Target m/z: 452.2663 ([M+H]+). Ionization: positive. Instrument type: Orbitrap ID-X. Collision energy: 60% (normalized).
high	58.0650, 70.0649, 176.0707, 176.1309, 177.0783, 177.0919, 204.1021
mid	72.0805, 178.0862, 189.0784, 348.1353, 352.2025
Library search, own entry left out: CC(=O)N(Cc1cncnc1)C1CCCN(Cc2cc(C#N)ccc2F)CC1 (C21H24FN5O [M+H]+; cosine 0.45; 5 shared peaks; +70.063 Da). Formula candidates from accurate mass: C20H36F3N5OS (-0.5 ppm), C25H33N5O3 (+1.5 ppm), C23H35F2N5S (+2.0 ppm), C22H40ClF2N3S (-2.1 ppm); 38 CHNOPSFCl formulas within 5 ppm. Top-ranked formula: C25H33N5O3. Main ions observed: 348.1353 C20H18N3O3+, 204.1021 C12H14NO2+, 178.0862 C10H12NO2+, 177.0783 C10H11NO2+, 176.1309 C11H16N2+, 176.0707 C10H10NO2+, 70.0649 C4H8N+, 58.0650 C3H8N+. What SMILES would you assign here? c1cc(C2=NN(C(=O)NC)C(C)Cc3cc(OC)c(OC)cc32)ccc1N1CCN(C)CC1. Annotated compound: (rac)-BAY1238097.
